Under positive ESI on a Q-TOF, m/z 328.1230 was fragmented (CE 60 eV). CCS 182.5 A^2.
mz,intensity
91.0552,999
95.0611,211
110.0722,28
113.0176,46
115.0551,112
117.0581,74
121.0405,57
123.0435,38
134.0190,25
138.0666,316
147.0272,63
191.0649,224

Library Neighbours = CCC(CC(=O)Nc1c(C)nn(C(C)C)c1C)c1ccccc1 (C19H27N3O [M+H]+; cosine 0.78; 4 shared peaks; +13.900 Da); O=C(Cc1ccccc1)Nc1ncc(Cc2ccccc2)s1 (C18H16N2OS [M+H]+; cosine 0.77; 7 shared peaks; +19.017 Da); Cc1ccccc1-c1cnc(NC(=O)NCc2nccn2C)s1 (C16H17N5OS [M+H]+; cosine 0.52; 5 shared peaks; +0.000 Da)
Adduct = [M+H]+
Candidate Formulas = C11H20F2N3O4P (-0.7 ppm), C16H17N5OS (+1.0 ppm), C13H23F2NO2S2 (+5.8 ppm), C8H13F4N9O (-6.7 ppm); 48 CHNOPSFCl formulas within 10 ppm
Formula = C16H17N5OS
Precursor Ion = C16H18N5OS+
Smiles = Cc1n[nH]c(C)c1NC(=O)Nc1ncc(Cc2ccccc2)s1
